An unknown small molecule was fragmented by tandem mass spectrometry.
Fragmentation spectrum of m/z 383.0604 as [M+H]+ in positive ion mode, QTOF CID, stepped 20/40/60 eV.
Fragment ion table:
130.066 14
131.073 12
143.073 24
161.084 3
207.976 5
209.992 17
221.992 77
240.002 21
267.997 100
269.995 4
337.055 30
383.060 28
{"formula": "C16H19BrN2O4", "smiles": "O=C(O)C1CCN(CC(=O)N2CCOCC2)c2ccc(Br)cc21"}
